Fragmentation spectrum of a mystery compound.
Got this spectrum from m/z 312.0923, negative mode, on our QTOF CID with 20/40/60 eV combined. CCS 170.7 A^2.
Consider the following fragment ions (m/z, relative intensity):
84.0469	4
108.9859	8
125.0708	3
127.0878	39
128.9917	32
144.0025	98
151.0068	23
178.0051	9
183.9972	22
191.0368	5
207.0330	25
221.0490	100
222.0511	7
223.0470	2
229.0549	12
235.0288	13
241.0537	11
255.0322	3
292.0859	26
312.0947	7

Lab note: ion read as [M-H]-, so M = 312.0923 + 1.0073 = 313.0996 Da.
Neutral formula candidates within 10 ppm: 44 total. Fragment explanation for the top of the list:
C14H17ClFN3O2 +0.8 ppm, 94%
C13H17FN3O3P +1.3 ppm, 96%
C16H16N3O2P +5.0 ppm, 93%
Coverage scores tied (C14H17ClFN3O2, C13H17FN3O3P); formula set to C14H17ClFN3O2 (+0.8 ppm, RDBE 7).
Product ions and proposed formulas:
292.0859 C14H15ClN3O2-, loss of hydrogen fluoride (FH)
221.0490 C11H10ClN2O-, loss of C3H6FNO
207.0330 C10H8ClN2O-, loss of C4H8FNO
183.9972 C8H4ClFNO-, loss of C6H12N2O
144.0025 C6H4ClFN-, loss of C8H12N2O2
128.9917 C6H3ClF-, loss of C8H13N3O2
127.0878 C6H11N2O-, loss of C8H5ClFNO
Compound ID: 2-[(4-chloro-2-fluorophenyl)amino]-N-[(cyclopropylcarbamoyl)methyl]-N-methylacetamide; molecular formula C14H17ClFN3O2; SMILES CN(CC(=O)NC1CC1)C(=O)CNc1ccc(Cl)cc1F
